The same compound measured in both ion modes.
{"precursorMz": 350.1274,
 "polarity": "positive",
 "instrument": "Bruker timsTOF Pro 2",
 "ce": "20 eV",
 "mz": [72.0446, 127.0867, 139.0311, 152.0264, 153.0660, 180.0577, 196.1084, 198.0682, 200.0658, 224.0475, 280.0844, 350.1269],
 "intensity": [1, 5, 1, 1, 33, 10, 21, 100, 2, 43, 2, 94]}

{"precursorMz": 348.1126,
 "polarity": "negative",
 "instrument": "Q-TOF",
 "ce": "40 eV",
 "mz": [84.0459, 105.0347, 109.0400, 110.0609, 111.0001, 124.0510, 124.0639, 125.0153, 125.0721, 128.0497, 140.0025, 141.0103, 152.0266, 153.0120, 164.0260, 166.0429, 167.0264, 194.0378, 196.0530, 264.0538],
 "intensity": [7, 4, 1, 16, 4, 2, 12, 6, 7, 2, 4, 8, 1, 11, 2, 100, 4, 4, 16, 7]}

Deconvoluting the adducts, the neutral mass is 349.1201 from 350.1274 as [M+H]+, 349.1199 from 348.1126 as [M-H]-.
formula	C17H20ClN3O3
fragments	from the [M-H]- precursor, 196.0530 C10H11ClNO-; 166.0429 C9H9ClN-; 153.0120 C8H6ClO-; 110.0609 C6H8NO-; 84.0459 C4H6NO-
smiles	CC(C)c1cc(NC(=O)N2CCOC(c3cccc(Cl)c3)C2)no1
